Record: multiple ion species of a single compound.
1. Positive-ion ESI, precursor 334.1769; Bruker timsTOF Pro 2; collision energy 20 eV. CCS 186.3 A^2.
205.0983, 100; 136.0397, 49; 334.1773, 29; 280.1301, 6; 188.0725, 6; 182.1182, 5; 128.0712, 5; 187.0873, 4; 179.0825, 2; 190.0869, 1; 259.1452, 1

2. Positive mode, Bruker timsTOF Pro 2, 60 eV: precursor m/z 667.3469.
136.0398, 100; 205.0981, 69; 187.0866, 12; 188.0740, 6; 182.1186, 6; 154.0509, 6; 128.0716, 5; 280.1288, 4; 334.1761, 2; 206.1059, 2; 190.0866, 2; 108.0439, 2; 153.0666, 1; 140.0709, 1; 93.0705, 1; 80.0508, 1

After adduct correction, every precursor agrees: 333.1696 from 334.1769 as [M+H]+; 333.1698 from 667.3469 as [2M+H]+.
Question: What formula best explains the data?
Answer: C17H23N3O4
Question: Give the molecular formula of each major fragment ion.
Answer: from the [M+H]+ precursor, 280.1301 C13H18N3O4+; 205.0983 C11H13N2O2+; 188.0725 C11H10NO2+; 182.1182 C10H16NO2+; 136.0397 C7H6NO2+
Question: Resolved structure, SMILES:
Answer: Cc1ccc(C(=O)NC2CC(N(CC(=O)O)CC3CC3)C2)c(=O)[nH]1
